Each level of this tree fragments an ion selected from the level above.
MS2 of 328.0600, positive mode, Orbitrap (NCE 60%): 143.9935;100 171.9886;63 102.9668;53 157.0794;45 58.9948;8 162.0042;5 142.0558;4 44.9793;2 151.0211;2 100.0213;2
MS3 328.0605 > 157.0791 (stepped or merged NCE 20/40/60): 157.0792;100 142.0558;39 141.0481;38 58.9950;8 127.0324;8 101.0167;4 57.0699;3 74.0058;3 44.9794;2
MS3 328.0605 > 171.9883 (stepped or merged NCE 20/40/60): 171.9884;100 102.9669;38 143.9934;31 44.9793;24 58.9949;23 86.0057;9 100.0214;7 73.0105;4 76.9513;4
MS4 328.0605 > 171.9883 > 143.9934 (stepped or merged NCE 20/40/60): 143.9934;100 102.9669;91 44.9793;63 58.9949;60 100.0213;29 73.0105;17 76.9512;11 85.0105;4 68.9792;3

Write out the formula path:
C13H18N3OS3+ -(C6H5NOS2)-> C7H13N2S+
C13H18N3OS3+ -(C7H12N2S)-> C6H6NOS2+ -(CO)-> C5H6NS2+
Adduct: [M+H]+
Formula: C13H17N3OS3
Smiles: C(=O)(CSc1nc(C)cs1)Nc1nc(C(C)(C)C)cs1
